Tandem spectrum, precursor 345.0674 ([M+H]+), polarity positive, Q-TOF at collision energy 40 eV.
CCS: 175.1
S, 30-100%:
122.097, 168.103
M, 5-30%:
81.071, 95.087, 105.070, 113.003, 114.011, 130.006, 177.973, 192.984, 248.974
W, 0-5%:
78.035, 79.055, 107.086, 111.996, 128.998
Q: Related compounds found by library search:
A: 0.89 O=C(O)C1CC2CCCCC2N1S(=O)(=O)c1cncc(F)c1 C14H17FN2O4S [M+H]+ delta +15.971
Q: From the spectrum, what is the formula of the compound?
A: C14H17ClN2O4S
Q: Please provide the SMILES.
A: O=C(O)C1CC2CCCCC2N1S(=O)(=O)c1cncc(Cl)c1
